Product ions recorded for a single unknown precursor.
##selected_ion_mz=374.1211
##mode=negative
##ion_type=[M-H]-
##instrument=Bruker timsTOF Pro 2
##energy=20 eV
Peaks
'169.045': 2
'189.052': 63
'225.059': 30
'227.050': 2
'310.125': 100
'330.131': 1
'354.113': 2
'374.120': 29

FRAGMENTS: 310.125 C19H17FNO2-, 189.052 C12H7F2-
FORMULA: C20H19F2NO4
RDBE: 11
GROUPS: carboxylic acid, amide, benzene ring, aryl fluoride
SMILES: c1(-c2ccc(F)cc2)ccc(C(=O)N(CC(=O)O)C2CCOCC2)c(F)c1
